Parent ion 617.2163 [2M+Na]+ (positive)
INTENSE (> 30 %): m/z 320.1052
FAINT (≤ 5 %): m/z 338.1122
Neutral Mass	297.1147
Formula	C13H19N3O3S
Instrument	Bruker timsTOF Pro 2
Collision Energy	20 eV
Ccs	261.0
